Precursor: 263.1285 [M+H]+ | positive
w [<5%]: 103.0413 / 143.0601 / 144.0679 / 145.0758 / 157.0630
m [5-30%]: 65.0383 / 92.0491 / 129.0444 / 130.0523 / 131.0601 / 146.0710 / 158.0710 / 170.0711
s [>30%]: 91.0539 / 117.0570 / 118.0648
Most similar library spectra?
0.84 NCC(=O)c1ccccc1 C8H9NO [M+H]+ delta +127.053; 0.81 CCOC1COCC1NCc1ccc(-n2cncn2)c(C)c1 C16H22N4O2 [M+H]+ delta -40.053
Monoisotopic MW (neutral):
262.1218
Deduce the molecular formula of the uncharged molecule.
C16H14N4
Key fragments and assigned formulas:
170.0711 C10H8N3+; 146.0710 C8H8N3+; 130.0523 C8H6N2+; 129.0444 C8H5N2+; 118.0648 C8H8N+; 117.0570 C8H7N+; 92.0491 C6H6N+; 91.0539 C7H7+
Can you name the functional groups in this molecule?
benzene ring; pyridine; pyrimidine
Write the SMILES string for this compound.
c1cncc(C2CC2Nc2ncnc3ccccc23)c1
Instrument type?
Orbitrap ID-X
Which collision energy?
60% (normalized)
